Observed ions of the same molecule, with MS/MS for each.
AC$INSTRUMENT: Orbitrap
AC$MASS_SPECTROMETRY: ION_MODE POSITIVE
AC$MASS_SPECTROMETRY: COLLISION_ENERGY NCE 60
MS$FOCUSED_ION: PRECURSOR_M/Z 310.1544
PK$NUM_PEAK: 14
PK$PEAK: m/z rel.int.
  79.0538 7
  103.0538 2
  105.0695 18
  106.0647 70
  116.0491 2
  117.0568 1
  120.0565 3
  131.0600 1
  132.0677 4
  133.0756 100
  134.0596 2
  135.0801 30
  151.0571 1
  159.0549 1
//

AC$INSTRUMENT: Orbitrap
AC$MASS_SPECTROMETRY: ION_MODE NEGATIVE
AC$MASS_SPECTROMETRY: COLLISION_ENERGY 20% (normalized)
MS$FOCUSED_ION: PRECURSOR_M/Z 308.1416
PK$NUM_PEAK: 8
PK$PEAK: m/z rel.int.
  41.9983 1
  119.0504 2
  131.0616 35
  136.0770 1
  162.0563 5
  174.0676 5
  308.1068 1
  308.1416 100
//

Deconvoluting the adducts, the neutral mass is 309.1471 from 310.1544 as [M+H]+; 309.1489 from 308.1416 as [M-H]-.
Question: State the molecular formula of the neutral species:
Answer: C18H19N3O2
Question: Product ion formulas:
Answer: from the [M+H]+ precursor, 135.0801 C9H11O+, 133.0756 C8H9N2+, 106.0647 C7H8N+, 105.0695 C8H9+, 79.0538 C6H7+
Question: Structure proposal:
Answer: COc1cccc(CCNC(=O)Nc2c[nH]c3ccccc23)c1
